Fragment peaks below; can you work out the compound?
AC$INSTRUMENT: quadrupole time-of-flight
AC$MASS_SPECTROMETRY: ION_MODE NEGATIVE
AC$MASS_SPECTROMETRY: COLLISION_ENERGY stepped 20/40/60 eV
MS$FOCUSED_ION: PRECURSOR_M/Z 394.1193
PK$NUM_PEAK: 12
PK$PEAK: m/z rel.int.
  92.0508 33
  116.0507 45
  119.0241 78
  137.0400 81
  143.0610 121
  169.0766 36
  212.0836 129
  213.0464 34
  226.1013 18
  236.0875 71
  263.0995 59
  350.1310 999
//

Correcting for [M-H]-, the parent compound comes out at 394.1193 + 1.0073 = 395.1266 Da.
Formula: C21H18FN3O4, -3.9 ppm, RDBE 14 (one of 142 candidates at 10 ppm).
Peak-by-peak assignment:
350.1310 C20H17FN3O2-, loss of carbon dioxide (CO2)
143.0610 C9H7N2-, loss of C12H10FNO4
116.0507 C8H6N-, loss of C13H11FN2O4
Substructures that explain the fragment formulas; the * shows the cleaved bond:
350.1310 *c1cc(C(=O)N2CCOC(c3cccc(F)c3)C2)n(-c2ccccc2)n1
143.0610 *c1cc(*)n(-c2ccccc2)n1
Compound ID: 5-[2-(3-fluorophenyl)morpholine-4-carbonyl]-1-phenyl-1H-pyrazole-3-carboxylic acid; molecular formula C21H18FN3O4; SMILES O=C(O)c1cc(C(=O)N2CCOC(c3cccc(F)c3)C2)n(-c2ccccc2)n1
